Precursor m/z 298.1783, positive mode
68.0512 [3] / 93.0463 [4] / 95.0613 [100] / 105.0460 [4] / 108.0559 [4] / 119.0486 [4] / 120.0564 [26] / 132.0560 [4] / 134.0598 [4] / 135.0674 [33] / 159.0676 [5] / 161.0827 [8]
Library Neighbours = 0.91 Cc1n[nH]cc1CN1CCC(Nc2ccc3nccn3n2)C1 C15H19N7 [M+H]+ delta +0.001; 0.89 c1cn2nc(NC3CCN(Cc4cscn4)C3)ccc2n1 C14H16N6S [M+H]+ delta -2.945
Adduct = [M+H]+
Neutral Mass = 297.1702
Candidate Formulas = C15H19N7 (+2.8 ppm), C9H21F2N7O2 (-4.9 ppm), C12H23N7S (-8.6 ppm); 20 CHNOPSFCl formulas within 10 ppm
Formula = C15H19N7
Precursor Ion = C15H20N7+
Fragments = 161.0827 C8H9N4+, 159.0676 C8H7N4+, 135.0674 C6H7N4+, 120.0564 C6H6N3+, 95.0613 C5H7N2+
Smiles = Cc1c[nH]nc1CN1CCC(Nc2ccc3nccn3n2)C1
Name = N-{imidazo[1,2-b]pyridazin-6-yl}-1-[(4-methyl-1H-pyrazol-3-yl)methyl]pyrrolidin-3-amine
Instrument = Bruker timsTOF Pro 2
Collision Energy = 60 eV
Ccs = 169.9
